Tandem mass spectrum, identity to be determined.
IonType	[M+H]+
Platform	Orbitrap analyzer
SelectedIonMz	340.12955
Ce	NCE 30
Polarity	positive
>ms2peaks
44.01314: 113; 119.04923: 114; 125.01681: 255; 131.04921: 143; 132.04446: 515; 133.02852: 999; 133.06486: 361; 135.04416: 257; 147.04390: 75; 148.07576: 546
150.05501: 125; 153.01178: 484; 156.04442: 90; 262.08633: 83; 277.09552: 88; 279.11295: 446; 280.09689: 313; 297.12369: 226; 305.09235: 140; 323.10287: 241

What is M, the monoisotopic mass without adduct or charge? 339.1219
Formula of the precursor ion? C18H18N3O4+
Base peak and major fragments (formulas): 148.07576 C9H10NO+; 133.02852 C8H5O2+; 132.04446 C8H6NO+
Write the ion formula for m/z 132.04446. C8H6NO+
Fragment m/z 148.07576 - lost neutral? C9H8N2O3
Determine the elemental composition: C18H17N3O4
Degrees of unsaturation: 12
Can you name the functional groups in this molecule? lactone; methoxy; urea; benzene ring
What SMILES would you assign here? COc1ccc(C(CC2OC(=O)c3ccccc32)=NNC(N)=O)cc1
